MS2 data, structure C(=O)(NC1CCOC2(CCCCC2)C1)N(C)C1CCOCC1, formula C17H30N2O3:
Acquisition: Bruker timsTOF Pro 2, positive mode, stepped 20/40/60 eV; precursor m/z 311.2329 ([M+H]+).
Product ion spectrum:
311.2333 / 47 | 215.1394 / 24 | 159.1131 / 98 | 153.1277 / 38 | 142.0868 / 24 | 135.1173 / 24 | 116.1074 / 100 | 109.1018 / 8 | 107.0859 / 12 | 93.0703 / 14 | 85.0654 / 19 | 83.0497 / 68 | 81.0704 / 9 | 79.0549 / 12 | 77.0392 / 7 | 67.0549 / 9
